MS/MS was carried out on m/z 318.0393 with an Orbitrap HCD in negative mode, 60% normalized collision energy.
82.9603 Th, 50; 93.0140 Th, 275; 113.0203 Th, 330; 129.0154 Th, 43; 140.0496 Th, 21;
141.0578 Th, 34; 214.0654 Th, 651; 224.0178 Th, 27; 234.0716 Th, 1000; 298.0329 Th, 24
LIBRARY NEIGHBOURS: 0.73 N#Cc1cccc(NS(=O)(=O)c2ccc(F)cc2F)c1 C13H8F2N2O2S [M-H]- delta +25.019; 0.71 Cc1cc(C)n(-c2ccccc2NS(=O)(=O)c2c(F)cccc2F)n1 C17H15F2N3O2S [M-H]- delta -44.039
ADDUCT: [M-H]-
FORMULA: C16H11F2NO2S
SMILES: O=S(=O)(Nc1ccc2ccccc2c1)c1c(F)cccc1F
